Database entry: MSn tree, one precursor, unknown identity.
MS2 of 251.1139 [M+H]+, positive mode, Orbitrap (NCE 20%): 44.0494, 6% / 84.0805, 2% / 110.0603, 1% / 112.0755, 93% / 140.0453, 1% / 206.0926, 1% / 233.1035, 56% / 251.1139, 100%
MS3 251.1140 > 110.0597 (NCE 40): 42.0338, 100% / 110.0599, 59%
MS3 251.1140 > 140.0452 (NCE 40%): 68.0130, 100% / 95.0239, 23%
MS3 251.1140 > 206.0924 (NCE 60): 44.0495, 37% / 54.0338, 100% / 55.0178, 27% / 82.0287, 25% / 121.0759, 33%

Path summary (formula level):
C11H15N4O3+ -(C5H7N3O2)-> C6H8NO+
C11H15N4O3+ -(C6H9NO)-> C5H6N3O2+
C11H15N4O3+ -(CH3NO)-> C10H12N3O2+
- Elemental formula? C11H14N4O3
- Suggested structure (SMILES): CN1CCC(CNC(=O)c2cc(=O)[nH]cn2)C1=O
